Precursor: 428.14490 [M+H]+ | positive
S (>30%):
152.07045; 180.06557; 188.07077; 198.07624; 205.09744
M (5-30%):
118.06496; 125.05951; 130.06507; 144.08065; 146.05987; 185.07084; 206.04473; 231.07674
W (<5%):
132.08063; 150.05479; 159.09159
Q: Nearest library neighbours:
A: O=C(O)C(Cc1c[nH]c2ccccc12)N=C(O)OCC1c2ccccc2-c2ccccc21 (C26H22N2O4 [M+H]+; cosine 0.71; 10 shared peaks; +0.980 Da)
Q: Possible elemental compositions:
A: C21H21N3O7 (-0.8 ppm), C24H26ClNO2S (+0.8 ppm), C11H25ClF3N7O3S (-0.9 ppm); 97 CHNOPSFCl formulas within 5 ppm
Q: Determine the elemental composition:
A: C21H21N3O7
Q: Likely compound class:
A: Organic acids and derivatives / Carboxylic acids and derivatives
Q: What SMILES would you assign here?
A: COc1cc(NC(=O)NC(Cc2c[nH]c3ccccc23)C(=O)O)c(C(=O)O)cc1OC
Q: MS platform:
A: Orbitrap ID-X
Q: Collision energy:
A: stepped or merged NCE 15/20/60
